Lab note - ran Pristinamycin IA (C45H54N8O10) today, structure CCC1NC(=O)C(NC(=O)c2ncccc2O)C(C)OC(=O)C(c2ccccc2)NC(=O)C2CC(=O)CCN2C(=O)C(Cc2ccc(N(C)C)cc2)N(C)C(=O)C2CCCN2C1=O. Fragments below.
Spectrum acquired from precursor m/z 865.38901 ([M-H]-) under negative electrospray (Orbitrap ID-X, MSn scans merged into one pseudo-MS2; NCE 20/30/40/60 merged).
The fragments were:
30-100%: 94.02967 / 177.06672. 5-30%: 66.03473 / 214.08697 / 606.30255 / 821.39636. 0-5%: 93.02190 / 186.05580.
